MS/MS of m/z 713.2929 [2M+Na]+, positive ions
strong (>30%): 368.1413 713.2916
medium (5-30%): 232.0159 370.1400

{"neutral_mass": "345.1511", "formula": "C18H23N3O2S", "groups": "ester, pyrazole, thiazole", "smiles": "Cn1cc(-c2nc(C(=O)OC3CC4CCC3(C)C4(C)C)cs2)cn1", "instrument": "Bruker timsTOF Pro 2", "collision_energy": "20 eV", "ccs": "276.0"}
